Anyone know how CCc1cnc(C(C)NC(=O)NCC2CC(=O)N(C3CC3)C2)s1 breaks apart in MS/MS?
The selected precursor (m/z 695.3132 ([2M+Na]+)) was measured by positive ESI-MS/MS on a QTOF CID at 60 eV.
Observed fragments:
m/z        相対強度
---------------------
177.100    11
178.096    4
179.059    4
359.151    100
